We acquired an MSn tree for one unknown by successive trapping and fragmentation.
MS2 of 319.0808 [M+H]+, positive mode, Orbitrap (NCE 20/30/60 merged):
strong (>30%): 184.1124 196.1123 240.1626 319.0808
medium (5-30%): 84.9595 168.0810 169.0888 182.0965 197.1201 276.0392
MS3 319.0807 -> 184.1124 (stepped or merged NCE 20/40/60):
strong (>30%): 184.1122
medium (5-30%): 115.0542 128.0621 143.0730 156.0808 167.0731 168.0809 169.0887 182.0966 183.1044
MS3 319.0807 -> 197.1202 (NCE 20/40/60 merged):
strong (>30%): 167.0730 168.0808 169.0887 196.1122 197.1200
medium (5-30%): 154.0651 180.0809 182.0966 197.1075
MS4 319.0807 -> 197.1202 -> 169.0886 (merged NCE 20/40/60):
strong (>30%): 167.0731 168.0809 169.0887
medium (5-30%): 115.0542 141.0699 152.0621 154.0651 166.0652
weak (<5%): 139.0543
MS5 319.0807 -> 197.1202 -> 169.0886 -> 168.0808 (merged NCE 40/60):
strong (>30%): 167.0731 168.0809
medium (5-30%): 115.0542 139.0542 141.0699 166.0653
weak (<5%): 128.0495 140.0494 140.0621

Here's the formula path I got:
C16H20BrN2+ -(C3H6BrN)-> C13H14N+
C16H20BrN2+ -(C2H5BrN)-> C14H15N+ -(C2H4)-> C12H11N+ -(H)-> C12H10N+
- What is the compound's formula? C16H19BrN2
- Annotation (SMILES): CCN1CCn2c3c(c4cc(Br)ccc42)CCCC31
- Compound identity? Antidepressant agent 1
